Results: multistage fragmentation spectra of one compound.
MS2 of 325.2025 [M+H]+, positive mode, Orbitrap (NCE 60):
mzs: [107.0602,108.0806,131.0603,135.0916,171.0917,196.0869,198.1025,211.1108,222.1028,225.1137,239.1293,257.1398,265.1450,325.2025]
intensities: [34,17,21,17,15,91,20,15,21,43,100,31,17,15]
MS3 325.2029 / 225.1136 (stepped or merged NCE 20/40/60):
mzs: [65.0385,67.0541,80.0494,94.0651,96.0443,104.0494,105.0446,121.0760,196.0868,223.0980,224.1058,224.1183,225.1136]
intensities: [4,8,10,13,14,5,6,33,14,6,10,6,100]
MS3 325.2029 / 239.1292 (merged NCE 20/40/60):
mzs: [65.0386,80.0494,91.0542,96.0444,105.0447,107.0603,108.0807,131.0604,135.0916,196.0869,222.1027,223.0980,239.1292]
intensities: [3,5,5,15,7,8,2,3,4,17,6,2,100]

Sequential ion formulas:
C19H25N4O+, minus C6H12O gives C13H13N4+
C19H25N4O+, minus C5H10O gives C14H15N4+
Suggest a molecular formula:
C19H24N4O
Top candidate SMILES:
CC(C)C1CN(c2nc(-c3ccccn3)nc3c2CCC3)CCO1
What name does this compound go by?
2-(propan-2-yl)-4-[2-(pyridin-2-yl)-5H,6H,7H-cyclopenta[d]pyrimidin-4-yl]morpholine
